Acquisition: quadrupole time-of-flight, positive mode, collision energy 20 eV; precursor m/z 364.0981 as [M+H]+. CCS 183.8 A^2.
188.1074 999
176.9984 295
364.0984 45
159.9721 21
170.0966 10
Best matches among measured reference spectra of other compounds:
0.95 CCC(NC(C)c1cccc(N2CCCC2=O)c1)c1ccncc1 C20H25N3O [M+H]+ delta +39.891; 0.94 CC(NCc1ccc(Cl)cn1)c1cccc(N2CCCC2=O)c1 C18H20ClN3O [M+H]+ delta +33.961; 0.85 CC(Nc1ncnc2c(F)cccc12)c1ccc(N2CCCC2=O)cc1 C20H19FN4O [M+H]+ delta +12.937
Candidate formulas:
C18H19Cl2N3O (+0.8 ppm), C16H23ClFNOS2 (+4.0 ppm), C16H17N3O5S (+5.3 ppm); 109 CHNOPSFCl formulas within 10 ppm
What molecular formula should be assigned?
C18H19Cl2N3O
Calculated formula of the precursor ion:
C18H20Cl2N3O+
Identify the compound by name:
1-[3-(1-{[(3,5-dichloropyridin-2-yl)methyl]amino}ethyl)phenyl]pyrrolidin-2-one
Candidate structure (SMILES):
CC(NCc1ncc(Cl)cc1Cl)c1cccc(N2CCCC2=O)c1
